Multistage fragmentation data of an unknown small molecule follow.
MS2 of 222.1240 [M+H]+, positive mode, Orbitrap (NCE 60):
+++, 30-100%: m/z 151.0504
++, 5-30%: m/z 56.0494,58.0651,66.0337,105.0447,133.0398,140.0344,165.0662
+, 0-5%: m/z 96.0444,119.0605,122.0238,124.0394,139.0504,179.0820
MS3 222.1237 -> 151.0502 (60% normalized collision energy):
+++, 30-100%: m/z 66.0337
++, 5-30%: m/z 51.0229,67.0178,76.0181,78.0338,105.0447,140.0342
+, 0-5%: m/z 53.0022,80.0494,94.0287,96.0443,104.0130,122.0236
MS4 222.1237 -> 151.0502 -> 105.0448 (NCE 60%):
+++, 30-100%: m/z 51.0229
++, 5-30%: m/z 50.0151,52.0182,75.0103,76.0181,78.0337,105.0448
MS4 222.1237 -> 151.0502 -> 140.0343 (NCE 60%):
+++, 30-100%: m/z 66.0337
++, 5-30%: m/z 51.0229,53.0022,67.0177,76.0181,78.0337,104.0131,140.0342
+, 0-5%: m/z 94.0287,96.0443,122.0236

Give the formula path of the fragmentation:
C11H16N3O2+ -(C4H9N)-> C7H7N2O2+ -(CH2O2)-> C6H5N2+
FORMULA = C11H15N3O2
SMILES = O=C(O)c1ccnc(N2CCCNCC2)c1
